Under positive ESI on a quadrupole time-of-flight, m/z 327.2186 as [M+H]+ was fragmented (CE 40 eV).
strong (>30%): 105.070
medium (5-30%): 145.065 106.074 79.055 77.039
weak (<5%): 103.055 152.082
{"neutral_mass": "326.2107", "precursor_ion": "C19H27N4O+", "fragments": "145.065 C10H9O+, 105.070 C8H9+, 103.055 C8H7+, 79.055 C6H7+, 77.039 C6H5+", "diagnostic_ions": "77.039 = phenyl", "formula": "C19H26N4O", "rdbe": "9", "groups": "amide, tertiary amine, benzene ring, pyrazole", "smiles": "Cc1ccc(CN(CC(=O)Nc2c(C)nn(C)c2C)C2CC2)cc1", "name": "2-{cyclopropyl[(4-methylphenyl)methyl]amino}-N-(1,3,5-trimethyl-1H-pyrazol-4-yl)acetamide"}
